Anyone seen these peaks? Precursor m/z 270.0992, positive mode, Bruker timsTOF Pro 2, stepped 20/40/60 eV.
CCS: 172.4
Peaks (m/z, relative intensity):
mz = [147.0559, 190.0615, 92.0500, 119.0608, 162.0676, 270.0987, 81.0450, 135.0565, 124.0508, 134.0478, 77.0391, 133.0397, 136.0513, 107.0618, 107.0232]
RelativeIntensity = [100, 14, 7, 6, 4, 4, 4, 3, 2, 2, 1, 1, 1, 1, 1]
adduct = [M+H]+
formula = C13H11N5O2
smiles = O=C(NCc1ccc2[nH]c(=O)[nH]c2c1)c1cnccn1
